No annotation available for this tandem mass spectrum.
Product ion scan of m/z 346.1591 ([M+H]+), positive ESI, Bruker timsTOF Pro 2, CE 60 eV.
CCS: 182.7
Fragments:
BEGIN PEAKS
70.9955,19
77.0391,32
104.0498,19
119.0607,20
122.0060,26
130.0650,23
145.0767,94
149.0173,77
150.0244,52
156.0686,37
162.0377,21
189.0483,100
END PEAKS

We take [M+H]+, so the intact neutral weighs 346.1591 - 1.0073 = 345.1518 Da.
59 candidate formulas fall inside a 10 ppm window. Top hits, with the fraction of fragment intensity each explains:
C15H24FN3O3S -1.2 ppm, 81%
C18H23N3O2S +2.1 ppm, 100%
C15H21F2N3O4 +5.2 ppm, 89%
C11H20FN9OS +6.6 ppm, 100%
Equal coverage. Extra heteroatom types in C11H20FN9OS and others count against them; C18H23N3O2S stands (+2.1 ppm, RDBE 9).
What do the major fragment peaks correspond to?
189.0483 C10H9N2S+, loss of C8H15NO2
162.0377 C9H8NS+, loss of C9H16N2O2
150.0244 C7H6N2S+, loss of C11H18NO2
149.0173 C7H5N2S+, loss of C11H19NO2
122.0060 C6H4NS+, loss of C12H20N2O2
77.0391 C6H5+, loss of C12H19N3O2S; phenyl
Parts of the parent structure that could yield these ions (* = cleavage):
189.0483 *Cc1csc(Nc2ccccc2)n1
77.0391 *c1ccccc1
On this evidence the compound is 2,6-dimethyl-1-{[2-(phenylamino)-1,3-thiazol-4-yl]methyl}piperidine-4-carboxylic acid (C18H23N3O2S), SMILES CC1CC(C(=O)O)CC(C)N1Cc1csc(Nc2ccccc2)n1.
